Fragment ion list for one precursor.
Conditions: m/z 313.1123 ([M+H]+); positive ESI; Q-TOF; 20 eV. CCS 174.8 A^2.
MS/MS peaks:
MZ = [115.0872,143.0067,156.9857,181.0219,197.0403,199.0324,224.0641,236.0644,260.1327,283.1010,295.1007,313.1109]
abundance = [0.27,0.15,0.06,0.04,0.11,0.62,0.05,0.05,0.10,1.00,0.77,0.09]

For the [M+H]+ case the neutral comes to 313.1123 - 1.0073 = 312.1050 Da.
How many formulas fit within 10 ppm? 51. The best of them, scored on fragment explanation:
C15H18ClFN2O2 +3.0 ppm, 97%
C8H20N6O3S2 +3.8 ppm, 95%
C8H15ClF2N8O +8.0 ppm, 97%
Same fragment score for C15H18ClFN2O2 and C8H15ClF2N8O; reported formula C15H18ClFN2O2 (error +3.0 ppm, RDBE 7).
Identify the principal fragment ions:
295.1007 C15H17ClFN2O+, loss of water (H2O)
283.1010 C14H17ClFN2O+, loss of formaldehyde (CH2O)
199.0324 C10H9ClFO+, loss of C5H10N2O
143.0067 C7H5ClF+, loss of C8H14N2O2
115.0872 C5H11N2O+, loss of C10H8ClFO
With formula C15H18ClFN2O2, the structure that explains the spectrum is CN1CCC(NC2CCOC2c2ccc(Cl)c(F)c2)C1=O.
Some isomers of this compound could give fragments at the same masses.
